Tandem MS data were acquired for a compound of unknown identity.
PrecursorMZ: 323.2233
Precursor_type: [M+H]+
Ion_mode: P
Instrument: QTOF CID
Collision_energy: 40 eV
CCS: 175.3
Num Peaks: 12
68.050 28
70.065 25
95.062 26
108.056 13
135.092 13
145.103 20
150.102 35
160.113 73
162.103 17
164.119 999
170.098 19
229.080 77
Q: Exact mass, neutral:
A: 322.2157
Q: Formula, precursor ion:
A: C20H27N4+
Q: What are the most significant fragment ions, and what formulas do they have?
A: 164.119 C9H14N3+; 160.113 C11H14N+; 150.102 C8H12N3+
Q: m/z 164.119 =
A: C9H14N3+
Q: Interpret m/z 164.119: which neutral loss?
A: C11H13N
Q: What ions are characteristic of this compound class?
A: 70.065 = pyrrolinium (proline/pyrrolidine immonium)
Q: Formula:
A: C20H26N4
Q: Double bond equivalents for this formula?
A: 10
Q: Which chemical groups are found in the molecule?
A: secondary amine; aniline nitrogen; benzene ring; pyrrolidine; pyrimidine
Q: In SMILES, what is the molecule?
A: c1ccc2c(c1)CCCCC2NCc1cnc(N2CCCC2)nc1
Q: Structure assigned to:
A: N-{[2-(pyrrolidin-1-yl)pyrimidin-5-yl]methyl}-6,7,8,9-tetrahydro-5H-benzo[7]annulen-5-amine
